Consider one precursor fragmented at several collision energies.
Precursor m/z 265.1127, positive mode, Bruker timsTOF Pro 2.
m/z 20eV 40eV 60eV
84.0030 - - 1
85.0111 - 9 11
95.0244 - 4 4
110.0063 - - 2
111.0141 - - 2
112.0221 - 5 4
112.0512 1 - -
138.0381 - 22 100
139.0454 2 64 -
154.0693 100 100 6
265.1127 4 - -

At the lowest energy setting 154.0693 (C8H12NS+) is the base peak; at the highest, 138.0381 (C7H8NS+) is.
ADDUCT	[M+H]+
FRAGMENTS	154.0693 C8H12NS+, 139.0454 C7H9NS+, 138.0381 C7H8NS+
FORMULA	C12H16N4OS
SMILES	CC(C)c1nc(C(C)NC(=O)c2cc[nH]n2)cs1
